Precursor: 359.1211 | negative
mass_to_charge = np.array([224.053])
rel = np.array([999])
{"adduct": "[M-H]-", "candidate_formulas": "C19H18F2N2O3 (-0.5 ppm), C13H20N4O8 (+0.7 ppm), C11H26Cl2N6OS (+5.0 ppm); 49 CHNOPSFCl formulas within 5 ppm", "formula": "C19H18F2N2O3", "fragments": "224.053 C11H8F2NO2-", "smiles": "COc1ccc(N2CC(C(=O)NCc3cc(F)cc(F)c3)CC2=O)cc1", "name": "N-[(3,5-difluorophenyl)methyl]-1-(4-methoxyphenyl)-5-oxopyrrolidine-3-carboxamide", "instrument": "Orbitrap ID-X", "collision_energy": "NCE 20"}
